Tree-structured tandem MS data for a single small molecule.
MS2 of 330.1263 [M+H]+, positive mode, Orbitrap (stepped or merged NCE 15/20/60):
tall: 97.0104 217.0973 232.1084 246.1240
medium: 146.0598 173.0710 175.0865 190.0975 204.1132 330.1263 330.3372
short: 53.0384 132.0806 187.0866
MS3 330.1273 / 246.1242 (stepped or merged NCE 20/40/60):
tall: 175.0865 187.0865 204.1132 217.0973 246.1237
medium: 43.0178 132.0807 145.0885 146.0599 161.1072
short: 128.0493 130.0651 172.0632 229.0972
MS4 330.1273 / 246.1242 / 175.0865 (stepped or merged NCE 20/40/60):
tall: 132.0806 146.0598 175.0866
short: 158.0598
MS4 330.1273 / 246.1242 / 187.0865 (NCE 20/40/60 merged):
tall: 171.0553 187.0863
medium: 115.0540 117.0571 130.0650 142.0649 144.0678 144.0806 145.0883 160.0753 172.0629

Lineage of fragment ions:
C17H20N3O2S+, minus C4H4S gives C13H16N3O2+, minus C3H5NO gives C10H11N2O+
C17H20N3O2S+, minus C4H4S gives C13H16N3O2+, minus C2H5NO gives C11H11N2O+
formula	C17H19N3O2S
smiles	CC(=O)N1CCc2ccc(NC(=O)NCc3cccs3)cc2C1
